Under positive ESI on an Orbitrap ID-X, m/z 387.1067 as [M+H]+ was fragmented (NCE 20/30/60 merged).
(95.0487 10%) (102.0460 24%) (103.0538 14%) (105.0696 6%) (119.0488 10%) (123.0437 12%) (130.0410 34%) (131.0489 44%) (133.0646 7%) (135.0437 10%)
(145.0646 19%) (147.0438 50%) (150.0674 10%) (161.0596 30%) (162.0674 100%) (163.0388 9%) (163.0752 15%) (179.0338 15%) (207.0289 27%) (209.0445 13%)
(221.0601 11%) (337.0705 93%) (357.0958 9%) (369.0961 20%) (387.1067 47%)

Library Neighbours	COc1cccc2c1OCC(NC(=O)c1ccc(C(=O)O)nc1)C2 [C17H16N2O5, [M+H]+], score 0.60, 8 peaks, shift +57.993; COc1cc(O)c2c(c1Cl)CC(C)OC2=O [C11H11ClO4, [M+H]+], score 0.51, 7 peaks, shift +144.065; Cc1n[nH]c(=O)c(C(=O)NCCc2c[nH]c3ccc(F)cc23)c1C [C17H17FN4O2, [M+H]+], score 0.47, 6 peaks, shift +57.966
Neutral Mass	386.1002
Formula	C20H18O8
Fragments	337.0705 C19H13O6+, 207.0289 C10H7O5+, 162.0674 C10H10O2+, 161.0596 C10H9O2+, 147.0438 C9H7O2+, 131.0489 C9H7O+, 130.0410 C9H6O+, 102.0460 C8H6+
Rdbe	12
Name	Cleomiscosin A
Smiles	COc1cc(C2Oc3c(OC)cc4ccc(=O)oc4c3OC2CO)ccc1O
